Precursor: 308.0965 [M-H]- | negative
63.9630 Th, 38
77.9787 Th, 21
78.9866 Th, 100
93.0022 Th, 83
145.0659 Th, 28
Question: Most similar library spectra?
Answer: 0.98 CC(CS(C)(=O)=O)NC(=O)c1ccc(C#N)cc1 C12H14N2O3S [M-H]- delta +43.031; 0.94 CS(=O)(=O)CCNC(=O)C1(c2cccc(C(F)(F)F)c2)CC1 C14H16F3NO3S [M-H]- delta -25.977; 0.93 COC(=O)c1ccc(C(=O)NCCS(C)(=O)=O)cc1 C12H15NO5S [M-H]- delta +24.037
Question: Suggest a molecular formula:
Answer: C15H19NO4S
Question: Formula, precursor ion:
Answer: C15H18NO4S-
Question: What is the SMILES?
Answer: Cc1cc2cc(C(=O)NC(C)CS(C)(=O)=O)oc2cc1C
Question: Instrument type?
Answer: Bruker timsTOF Pro 2
Question: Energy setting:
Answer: 40 eV
Question: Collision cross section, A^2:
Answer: 179.9
